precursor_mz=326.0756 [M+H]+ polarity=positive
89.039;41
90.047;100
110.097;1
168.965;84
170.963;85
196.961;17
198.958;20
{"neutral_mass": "325.0677", "formula": "C15H20BrNO2", "groups": "amide, alcohol, benzene ring, piperidine, aryl bromide", "smiles": "Cc1cc(Br)cc(C(=O)N2CC(CO)CCC2C)c1", "name": "[1-(3-bromo-5-methylbenzoyl)-6-methylpiperidin-3-yl]methanol", "instrument": "Bruker timsTOF Pro 2", "collision_energy": "60 eV", "ccs": "169.0"}
